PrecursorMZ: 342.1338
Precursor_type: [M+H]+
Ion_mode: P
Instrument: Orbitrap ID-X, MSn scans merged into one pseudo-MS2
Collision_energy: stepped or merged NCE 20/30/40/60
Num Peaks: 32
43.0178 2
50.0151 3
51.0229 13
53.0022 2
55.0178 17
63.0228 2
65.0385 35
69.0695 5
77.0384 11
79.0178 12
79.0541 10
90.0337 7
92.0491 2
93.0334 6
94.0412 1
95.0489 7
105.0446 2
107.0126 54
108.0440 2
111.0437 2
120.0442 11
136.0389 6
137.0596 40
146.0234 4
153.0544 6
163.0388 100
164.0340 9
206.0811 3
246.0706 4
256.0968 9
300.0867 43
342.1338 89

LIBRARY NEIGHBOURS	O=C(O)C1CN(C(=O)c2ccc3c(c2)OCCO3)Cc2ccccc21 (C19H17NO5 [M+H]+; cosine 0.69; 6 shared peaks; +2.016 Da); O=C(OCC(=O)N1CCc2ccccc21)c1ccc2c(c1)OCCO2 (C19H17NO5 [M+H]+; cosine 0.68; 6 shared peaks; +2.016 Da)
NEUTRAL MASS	341.1263
FORMULA	C19H19NO5
SMILES	CC(C)OC(=O)c1ccc(NC(=O)c2ccc3c(c2)OCCO3)cc1
